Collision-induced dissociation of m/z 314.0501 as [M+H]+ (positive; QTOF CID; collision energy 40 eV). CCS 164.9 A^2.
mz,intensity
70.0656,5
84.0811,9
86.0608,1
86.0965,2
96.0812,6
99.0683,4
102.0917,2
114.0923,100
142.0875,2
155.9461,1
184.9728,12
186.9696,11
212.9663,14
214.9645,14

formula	C12H16BrN3O2
smiles	CC1CN(CC(=O)Nc2ccc(Br)cn2)CCO1
